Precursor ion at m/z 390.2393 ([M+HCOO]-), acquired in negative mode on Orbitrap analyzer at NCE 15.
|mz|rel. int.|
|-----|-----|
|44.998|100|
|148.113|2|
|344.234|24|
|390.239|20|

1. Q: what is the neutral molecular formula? C20H31N3O2
2. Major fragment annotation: 344.234 C20H30N3O2-
3. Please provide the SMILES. c1cc(C(C)(C)C)ccc1NC(=O)NCC1(N2CCOCC2)CCC1
